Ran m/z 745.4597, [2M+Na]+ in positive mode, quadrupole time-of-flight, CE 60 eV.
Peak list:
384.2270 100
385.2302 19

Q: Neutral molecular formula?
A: C20H31N3O3
Q: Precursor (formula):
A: C40H62N6NaO6+
